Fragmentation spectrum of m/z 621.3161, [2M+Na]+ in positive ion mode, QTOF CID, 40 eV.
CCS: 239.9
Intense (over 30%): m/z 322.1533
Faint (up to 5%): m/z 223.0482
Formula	C17H21N3O2
Rdbe	9
Smiles	CC(C)C1CCN1C(=O)NCc1coc(-c2ccccc2)n1
